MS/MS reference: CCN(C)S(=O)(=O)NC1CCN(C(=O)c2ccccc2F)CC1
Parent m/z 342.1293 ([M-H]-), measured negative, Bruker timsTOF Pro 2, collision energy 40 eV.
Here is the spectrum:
data <- data.frame(Mz = c(138.0361, 63.9623, 109.0075, 95.0299, 342.1299, 163.0541, 161.0390, 115.0107, 166.0675, 137.0378, 266.0528, 314.0981, 284.0657, 64.9703, 115.0080, 285.0744, 161.0426, 285.0693, 314.1064, 118.0667),
  relInt = c(100, 58, 49, 34, 31, 19, 17, 16, 16, 12, 11, 11, 10, 10, 7, 7, 5, 5, 4, 4))
